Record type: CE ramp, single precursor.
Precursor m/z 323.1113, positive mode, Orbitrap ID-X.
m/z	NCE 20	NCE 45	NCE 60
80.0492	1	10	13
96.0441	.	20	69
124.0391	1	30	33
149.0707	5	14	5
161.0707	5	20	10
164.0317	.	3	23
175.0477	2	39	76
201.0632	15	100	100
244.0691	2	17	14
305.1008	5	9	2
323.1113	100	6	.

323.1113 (C15H14F3N4O+) dominates at low energy and 201.0632 (C9H8F3N2+) at high energy.
{"adduct": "[M+H]+", "formula": "C15H13F3N4O", "smiles": "O=C(NC1CN(c2cc(C(F)(F)F)ccn2)C1)c1ccccn1"}
